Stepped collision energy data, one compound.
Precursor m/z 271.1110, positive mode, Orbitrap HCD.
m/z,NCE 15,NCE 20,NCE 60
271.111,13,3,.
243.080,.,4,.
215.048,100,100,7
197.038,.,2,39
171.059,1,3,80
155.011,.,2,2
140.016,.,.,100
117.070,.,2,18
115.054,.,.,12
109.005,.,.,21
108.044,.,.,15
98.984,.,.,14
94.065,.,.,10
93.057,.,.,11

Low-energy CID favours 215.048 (C8H11N2O3S+), whereas high-energy CID favours 140.016 (C6H6NOS+).
adduct	[M+H]+
formula	C12H18N2O3S
smiles	CC(C)(C)OC(=O)Nc1ccc(S(C)(=N)=O)cc1
